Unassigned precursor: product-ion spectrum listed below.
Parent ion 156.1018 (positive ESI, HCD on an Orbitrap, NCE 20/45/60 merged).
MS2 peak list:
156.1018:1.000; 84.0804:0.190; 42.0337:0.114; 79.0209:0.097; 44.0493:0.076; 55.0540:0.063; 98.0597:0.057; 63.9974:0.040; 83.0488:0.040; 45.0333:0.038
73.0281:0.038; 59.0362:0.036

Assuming [M+H]+, subtracting the adduct gives 156.1018 - 1.0073 = 155.0945 Da for the neutral.
C8H13NO2 is the only composition matching at 5 ppm (delta -0.7 ppm, RDBE 3).
Which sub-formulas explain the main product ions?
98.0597 C5H8NO+, loss of C3H6O
84.0804 C5H10N+, loss of C3H4O2; tetrahydropyridinium (piperidine type)
83.0488 C5H7O+, loss of C3H7NO
55.0540 C4H7+, loss of C4H7NO2
45.0333 C2H5O+, loss of C6H9NO
44.0493 C2H6N+, loss of C6H8O2
42.0337 C2H4N+, loss of C6H10O2
Explained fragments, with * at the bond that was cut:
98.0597 *C1C2OC2C(*)N1C
Compound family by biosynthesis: Alkaloids > Ornithine alkaloids > Tropane alkaloids
Taxa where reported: Datura stramonium, Anthocercis myosotidea
What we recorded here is Scopine, with formula C8H13NO2 and SMILES CN1C2CC(O)CC1C1OC12.
